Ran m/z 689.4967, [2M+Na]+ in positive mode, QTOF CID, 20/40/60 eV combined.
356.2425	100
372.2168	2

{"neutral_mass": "333.2529", "formula": "C18H31N5O", "fragments": "356.2425 C18H31N5NaO+", "rdbe": "6"}
